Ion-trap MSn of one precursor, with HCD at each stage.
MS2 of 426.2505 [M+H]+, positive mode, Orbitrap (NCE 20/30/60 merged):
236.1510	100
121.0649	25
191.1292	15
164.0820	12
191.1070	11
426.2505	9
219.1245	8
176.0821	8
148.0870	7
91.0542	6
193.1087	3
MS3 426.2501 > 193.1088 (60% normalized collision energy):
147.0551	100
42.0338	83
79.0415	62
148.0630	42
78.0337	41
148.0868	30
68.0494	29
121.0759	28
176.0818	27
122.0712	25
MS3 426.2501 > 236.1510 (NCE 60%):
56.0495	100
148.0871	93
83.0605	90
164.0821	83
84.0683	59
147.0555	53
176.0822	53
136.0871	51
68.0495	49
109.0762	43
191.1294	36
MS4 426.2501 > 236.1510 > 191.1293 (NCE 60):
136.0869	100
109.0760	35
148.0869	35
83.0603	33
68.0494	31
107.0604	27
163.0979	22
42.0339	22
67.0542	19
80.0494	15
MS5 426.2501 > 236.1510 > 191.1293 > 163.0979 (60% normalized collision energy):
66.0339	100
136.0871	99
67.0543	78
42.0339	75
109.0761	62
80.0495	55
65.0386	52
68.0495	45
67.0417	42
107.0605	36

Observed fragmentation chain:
C23H32N5O3+ -(C14H19NO2)-> C9H13N4O+
C23H32N5O3+ -(C12H14O2)-> C11H18N5O+ -(CH3NO)-> C10H15N4+ -(C2H4)-> C8H11N4+
Formula	C23H31N5O3
Smiles	COc1ccccc1CC(C)CC(=O)N1CCN(c2nnc(C)c(C)c2C(N)=O)CC1
